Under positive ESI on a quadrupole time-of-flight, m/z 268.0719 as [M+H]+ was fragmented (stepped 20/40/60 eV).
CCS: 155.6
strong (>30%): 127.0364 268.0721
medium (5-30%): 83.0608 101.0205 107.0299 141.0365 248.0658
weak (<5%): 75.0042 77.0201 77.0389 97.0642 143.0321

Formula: C12H11F2N3S
Smiles: Cc1cc(N)nc(SCc2cccc(F)c2F)n1
Name: 2-{[(2,3-difluorophenyl)methyl]sulfanyl}-6-methylpyrimidin-4-amine
